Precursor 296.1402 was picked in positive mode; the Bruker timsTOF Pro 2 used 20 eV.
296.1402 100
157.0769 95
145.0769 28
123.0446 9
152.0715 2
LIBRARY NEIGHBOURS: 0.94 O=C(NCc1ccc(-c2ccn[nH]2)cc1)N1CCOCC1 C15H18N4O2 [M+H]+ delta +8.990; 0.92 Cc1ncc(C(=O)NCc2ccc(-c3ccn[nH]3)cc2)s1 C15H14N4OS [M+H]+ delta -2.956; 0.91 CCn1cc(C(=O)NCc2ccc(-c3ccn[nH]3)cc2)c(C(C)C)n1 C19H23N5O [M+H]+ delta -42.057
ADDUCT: [M+H]+
CANDIDATE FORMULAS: C11H23Cl2N5 (-0.4 ppm), C9H19ClFN7O (+1.9 ppm), C17H17N3O2 (+2.9 ppm), C14H21ClF3N (+5.0 ppm); 22 CHNOPSFCl formulas within 10 ppm
FORMULA: C17H17N3O2
PRECURSOR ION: C17H18N3O2+
FRAGMENTS: 157.0769 C10H9N2+; 145.0769 C9H9N2+; 123.0446 C7H7O2+
RDBE: 11
SMILES: CCc1ccc(C(=O)NCc2cnn(-c3ccccc3)c2)o1
